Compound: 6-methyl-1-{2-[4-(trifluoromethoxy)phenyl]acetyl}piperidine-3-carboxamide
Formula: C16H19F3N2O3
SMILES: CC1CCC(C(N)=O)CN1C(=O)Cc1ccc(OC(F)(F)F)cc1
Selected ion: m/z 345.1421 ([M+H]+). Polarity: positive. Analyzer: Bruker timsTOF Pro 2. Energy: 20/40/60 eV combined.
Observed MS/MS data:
strong (>30%): 98.097 126.092 143.118 175.037 328.116 345.142
medium (5-30%): 68.994 81.070 109.045 114.092 300.121
weak (<5%): 70.065 79.054 83.029 97.065 125.108 146.118 327.132
Collision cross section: 175.7
